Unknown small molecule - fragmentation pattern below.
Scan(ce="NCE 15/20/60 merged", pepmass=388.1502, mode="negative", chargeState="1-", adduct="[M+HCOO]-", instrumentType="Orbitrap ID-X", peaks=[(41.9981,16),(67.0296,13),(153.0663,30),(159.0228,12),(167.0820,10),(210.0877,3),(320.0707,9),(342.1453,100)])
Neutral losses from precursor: CH2O2 (formic acid from the adduct) to 342.1453. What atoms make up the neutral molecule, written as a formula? C18H21N3O4. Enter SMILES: O=C(CN1C(=O)NC2(CCCC2)C1=O)NC1c2ccccc2CC1O.
